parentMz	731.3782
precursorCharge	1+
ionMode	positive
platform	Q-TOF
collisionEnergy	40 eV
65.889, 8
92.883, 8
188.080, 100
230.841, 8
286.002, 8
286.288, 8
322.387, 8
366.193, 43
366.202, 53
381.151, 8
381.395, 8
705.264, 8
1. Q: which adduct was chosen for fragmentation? [2M+H]+
2. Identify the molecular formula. C20H23N5O2
3. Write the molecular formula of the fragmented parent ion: C40H47N10O4+
